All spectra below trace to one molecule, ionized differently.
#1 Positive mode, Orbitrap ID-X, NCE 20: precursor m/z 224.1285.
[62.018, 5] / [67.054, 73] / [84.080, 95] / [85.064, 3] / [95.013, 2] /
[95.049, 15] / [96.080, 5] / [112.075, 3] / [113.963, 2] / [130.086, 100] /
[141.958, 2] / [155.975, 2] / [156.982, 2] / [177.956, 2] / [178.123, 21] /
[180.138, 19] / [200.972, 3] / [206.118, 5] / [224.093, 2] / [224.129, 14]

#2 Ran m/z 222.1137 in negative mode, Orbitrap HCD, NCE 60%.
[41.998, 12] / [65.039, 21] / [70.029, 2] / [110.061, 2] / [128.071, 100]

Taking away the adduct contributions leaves 223.1212 from 224.1285 as [M+H]+, 223.1210 from 222.1137 as [M-H]-.
- Best-fit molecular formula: C12H17NO3
- Which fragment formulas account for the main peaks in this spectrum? from the [M+H]+ precursor, 180.138 C11H18NO+, 178.123 C11H16NO+, 130.086 C6H12NO2+, 84.080 C5H10N+, 67.054 C5H7+
- Candidate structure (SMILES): O=C(NC1(C(=O)O)CCCC1)C1CC=CC1
